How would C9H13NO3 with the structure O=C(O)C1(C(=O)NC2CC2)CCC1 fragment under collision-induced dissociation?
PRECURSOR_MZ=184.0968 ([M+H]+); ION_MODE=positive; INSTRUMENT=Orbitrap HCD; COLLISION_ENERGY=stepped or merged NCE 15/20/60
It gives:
(41.0384 15)
(43.0177 5)
(45.0333 8)
(53.0384 68)
(55.0540 8)
(58.0649 98)
(65.0383 5)
(67.0413 9)
(81.0332 11)
(82.0648 9)
(99.0438 65)
(127.0388 10)
(138.0548 100)
(138.0911 21)
(166.0862 57)
(184.0968 19)
